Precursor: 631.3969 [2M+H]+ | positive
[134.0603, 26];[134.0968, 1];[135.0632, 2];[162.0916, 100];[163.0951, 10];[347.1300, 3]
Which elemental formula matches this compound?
C18H25N3O2
Give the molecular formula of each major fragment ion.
162.0916 C10H12NO+; 134.0603 C8H8NO+
Resolved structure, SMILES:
Cn1ccc(C(=O)NC2CCC(=O)NC2C2CC2)c1C1CCC1
So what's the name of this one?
2-cyclobutyl-N-[(2S,3R)-2-cyclopropyl-6-oxopiperidin-3-yl]-1-methyl-1H-pyrrole-3-carboxamide
Instrument:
Bruker timsTOF Pro 2
CE:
60 eV
Collision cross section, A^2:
246.6
